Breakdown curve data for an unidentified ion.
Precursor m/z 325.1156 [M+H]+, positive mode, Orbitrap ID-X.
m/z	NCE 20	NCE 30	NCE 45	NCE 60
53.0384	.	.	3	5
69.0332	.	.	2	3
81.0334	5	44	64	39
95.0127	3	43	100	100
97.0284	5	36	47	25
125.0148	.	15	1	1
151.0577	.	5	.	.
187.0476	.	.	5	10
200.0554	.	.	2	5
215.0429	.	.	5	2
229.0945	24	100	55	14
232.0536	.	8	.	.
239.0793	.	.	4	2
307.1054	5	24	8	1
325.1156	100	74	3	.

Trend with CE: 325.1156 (C16H16F3N2O2+) dominant early, 95.0127 (C5H3O2+) dominant late.
Fragments: 307.1054 C16H14F3N2O+; 229.0945 C11H12F3N2+; 97.0284 C5H5O2+; 95.0127 C5H3O2+
Formula: C16H15F3N2O2
Smiles: O=C(Nc1cc(C(F)(F)F)ccc1N1CCCC1)c1ccco1
Name: N-[2-(1-pyrrolidinyl)-5-(trifluoromethyl)phenyl]-2-furamide
